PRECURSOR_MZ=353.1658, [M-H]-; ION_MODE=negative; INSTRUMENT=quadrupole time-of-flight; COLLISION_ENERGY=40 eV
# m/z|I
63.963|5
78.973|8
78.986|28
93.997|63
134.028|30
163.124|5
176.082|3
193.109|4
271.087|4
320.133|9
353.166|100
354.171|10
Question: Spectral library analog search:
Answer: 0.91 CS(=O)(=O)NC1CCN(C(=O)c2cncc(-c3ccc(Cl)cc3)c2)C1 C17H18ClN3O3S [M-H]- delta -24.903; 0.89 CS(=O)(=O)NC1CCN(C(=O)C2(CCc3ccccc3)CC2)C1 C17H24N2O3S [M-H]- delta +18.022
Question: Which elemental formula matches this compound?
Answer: C16H26N4O3S
Question: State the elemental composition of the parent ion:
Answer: C16H25N4O3S-
Question: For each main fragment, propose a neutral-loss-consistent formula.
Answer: 134.028 C4H8NO2S-, 93.997 CH4NO2S-, 78.986 CH3O2S-
Question: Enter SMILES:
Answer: Cc1cc(C(=O)N2CCC(NS(C)(=O)=O)C2)nn1C1CCCCC1
